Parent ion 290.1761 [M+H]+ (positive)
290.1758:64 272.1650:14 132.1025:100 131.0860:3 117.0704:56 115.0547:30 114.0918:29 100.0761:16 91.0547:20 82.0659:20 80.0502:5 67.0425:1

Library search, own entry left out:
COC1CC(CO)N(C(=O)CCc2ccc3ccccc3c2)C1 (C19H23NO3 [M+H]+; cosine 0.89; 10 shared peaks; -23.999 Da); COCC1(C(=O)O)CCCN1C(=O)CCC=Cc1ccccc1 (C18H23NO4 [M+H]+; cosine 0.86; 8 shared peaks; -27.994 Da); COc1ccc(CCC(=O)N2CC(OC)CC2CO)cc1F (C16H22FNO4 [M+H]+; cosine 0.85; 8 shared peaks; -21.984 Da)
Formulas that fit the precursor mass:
C14H24FNO4 (-0.4 ppm), C17H23NO3 (+3.6 ppm), C15H25F2NS (+4.3 ppm), C15H20FN5 (-5.0 ppm), C12H24ClN5O (+6.5 ppm); 12 CHNOPSFCl formulas within 10 ppm
Neutral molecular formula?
C17H23NO3
Elemental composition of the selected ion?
C17H24NO3+
Exercise: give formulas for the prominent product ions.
272.1650 C17H22NO2+, 132.1025 C6H14NO2+, 117.0704 C9H9+, 115.0547 C9H7+, 114.0918 C6H12NO+, 100.0761 C5H10NO+, 91.0547 C7H7+, 82.0659 C5H8N+
Diagnostic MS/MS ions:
91.0547 = benzyl/tropylium
In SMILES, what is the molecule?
COC1CC(CO)N(C(=O)CCC=Cc2ccccc2)C1
Which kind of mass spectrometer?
Bruker timsTOF Pro 2
Energy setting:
20/40/60 eV combined
